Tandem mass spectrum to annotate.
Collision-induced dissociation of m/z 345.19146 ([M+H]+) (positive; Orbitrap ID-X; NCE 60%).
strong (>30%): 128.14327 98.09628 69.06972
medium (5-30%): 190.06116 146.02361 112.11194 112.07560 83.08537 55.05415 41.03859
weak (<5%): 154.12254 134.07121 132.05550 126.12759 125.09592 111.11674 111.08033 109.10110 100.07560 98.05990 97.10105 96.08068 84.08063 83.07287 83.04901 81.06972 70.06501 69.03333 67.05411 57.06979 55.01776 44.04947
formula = C18H24N4O3
groups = lactam, urea, benzene ring, piperidine
smiles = CC1CCN(C(=O)Nc2ccc(C3=NNC(=O)CO3)cc2)CC1(C)C
